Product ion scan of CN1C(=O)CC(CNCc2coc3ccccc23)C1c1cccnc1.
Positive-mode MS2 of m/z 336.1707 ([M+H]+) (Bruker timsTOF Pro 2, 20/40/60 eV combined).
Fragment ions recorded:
MAJOR: 336.1714 [C20H22N3O2+]; 131.0498 [C9H7O+] | MODERATE: 255.1132 [C15H15N2O2+]; 226.0869 [C14H12NO2+]; 191.1181 [C11H15N2O+]; 158.0608 [C10H8NO+]; 103.0548 [C8H7+]; 77.0389 [C6H5+]
